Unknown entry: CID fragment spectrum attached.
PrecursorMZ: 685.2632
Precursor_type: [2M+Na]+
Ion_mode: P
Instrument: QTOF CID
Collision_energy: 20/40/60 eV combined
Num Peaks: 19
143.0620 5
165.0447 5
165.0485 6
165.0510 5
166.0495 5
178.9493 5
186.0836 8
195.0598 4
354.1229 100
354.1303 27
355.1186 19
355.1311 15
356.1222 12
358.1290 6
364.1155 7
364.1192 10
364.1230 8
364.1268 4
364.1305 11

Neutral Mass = 331.1354
Precursor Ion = C34H42N6NaO4S2+
Formula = C17H21N3O2S
Rdbe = 9
Groups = urea, benzene ring, thiazole
Smiles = N(CCc1ncc(C)s1)C(=O)NC1CCCOc2ccccc21
